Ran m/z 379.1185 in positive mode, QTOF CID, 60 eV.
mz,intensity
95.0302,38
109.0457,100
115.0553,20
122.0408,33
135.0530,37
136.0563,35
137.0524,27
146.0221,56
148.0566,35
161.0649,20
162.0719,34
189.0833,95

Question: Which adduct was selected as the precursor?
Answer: [M+H]+
Question: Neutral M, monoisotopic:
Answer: 378.1104
Question: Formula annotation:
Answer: C18H14F4N4O
Question: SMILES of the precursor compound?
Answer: O=C(NCCc1ccn(-c2ccc(F)cc2)n1)c1cc(C(F)(F)F)ccn1
